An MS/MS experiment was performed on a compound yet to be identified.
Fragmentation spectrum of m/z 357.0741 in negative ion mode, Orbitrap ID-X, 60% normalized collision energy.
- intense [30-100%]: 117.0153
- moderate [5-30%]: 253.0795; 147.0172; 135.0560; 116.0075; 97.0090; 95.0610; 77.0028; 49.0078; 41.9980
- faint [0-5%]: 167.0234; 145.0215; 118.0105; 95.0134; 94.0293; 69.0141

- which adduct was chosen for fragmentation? [M+Cl]-
- Anyone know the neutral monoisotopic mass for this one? 322.1053
- Molecular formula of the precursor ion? C12H14ClF4N4O2-
- Peak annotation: 167.0234 C5H3F4N2-, 147.0172 C5H2F3N2-, 135.0560 C7H7N2O-, 95.0610 C5H7N2-, 41.9980 CNO-
- Any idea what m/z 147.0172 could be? C5H2F3N2-
- What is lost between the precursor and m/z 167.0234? C7H11ClN2O2
- Characteristic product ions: 41.9980 = cyanate
- Formula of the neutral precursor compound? C12H14F4N4O2
- Unsaturation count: 6
- Which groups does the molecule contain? amide, alcohol, pyrazole
- 2D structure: Cc1cc(C)n(CC(=O)N2N=C(C(F)F)CC2(O)C(F)F)n1
